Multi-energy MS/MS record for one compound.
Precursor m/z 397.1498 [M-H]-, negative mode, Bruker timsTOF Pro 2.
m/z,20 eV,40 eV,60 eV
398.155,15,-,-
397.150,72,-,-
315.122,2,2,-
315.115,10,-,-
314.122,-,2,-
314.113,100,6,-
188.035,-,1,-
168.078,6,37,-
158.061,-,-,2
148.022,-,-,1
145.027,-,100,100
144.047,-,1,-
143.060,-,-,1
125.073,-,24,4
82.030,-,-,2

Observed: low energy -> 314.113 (C14H15F3N3O2-) base peak; high energy -> 145.027 (C7H4F3-) base peak.
1. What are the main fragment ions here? 314.113 C14H15F3N3O2-, 168.078 C7H10N3O2-, 145.027 C7H4F3-, 125.073 C6H9N2O-
2. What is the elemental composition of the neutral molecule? C18H21F3N4O3
3. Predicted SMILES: O=C(CN1CCN(C(=O)c2ccccc2C(F)(F)F)CC1)NC(=O)NC1CC1
